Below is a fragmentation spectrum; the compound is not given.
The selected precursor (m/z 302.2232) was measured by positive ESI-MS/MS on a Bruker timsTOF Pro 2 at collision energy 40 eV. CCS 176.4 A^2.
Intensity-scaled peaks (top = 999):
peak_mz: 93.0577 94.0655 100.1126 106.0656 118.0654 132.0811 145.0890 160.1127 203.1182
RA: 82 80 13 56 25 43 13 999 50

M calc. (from [M+H]+): 302.2232 - 1.0073 = 301.2159 Da
My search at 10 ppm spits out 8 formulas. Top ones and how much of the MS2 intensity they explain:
C18H27N3O +1.7 ppm, 100%
C15H28FN3O2 -2.1 ppm, 13%
C11H24FN9 +6.8 ppm, 18%
With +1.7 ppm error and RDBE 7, C18H27N3O fits the fragments better than the alternatives.
Assigned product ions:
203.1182 C12H15N2O+, loss of C6H13N
160.1127 C11H14N+, loss of C7H14N2O
132.0811 C9H10N+, loss of C9H18N2O
106.0656 C7H8N+, loss of C11H20N2O
94.0655 C6H8N+, loss of C12H20N2O
93.0577 C6H7N+, loss of C12H21N2O
Annotation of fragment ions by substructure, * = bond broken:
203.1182 *C(=O)NC(c1ccccn1)C1CCCC1
160.1127 *C(c1ccccn1)C1CCCC1
93.0577 *C(*)c1ccccn1
It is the C18H27N3O compound drawn as CN(CC1CCC1)C(=O)NC(c1ccccn1)C1CCCC1.
